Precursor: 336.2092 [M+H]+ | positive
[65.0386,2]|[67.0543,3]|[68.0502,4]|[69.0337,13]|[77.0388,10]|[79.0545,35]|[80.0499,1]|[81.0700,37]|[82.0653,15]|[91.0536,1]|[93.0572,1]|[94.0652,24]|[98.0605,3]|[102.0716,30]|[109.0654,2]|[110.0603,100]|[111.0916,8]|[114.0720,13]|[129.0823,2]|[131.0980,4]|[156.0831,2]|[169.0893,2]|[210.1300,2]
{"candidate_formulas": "C15H27F2N3O3 (-0.4 ppm), C20H30ClNO (+1.0 ppm), C18H26FN3O2 (+3.0 ppm); 21 CHNOPSFCl formulas within 10 ppm", "formula": "C18H26FN3O2", "precursor_ion": "C18H27FN3O2+", "fragments": "110.0603 C6H8NO+; 102.0716 C5H9FN+; 94.0652 C6H8N+; 81.0700 C6H9+; 79.0545 C6H7+", "smiles": "O=C(NCC1CC(F)CN1Cc1nc(C)c(C)o1)C1CC1C1CC1", "instrument": "Bruker timsTOF Pro 2", "collision_energy": "60 eV", "ccs": "183.1"}
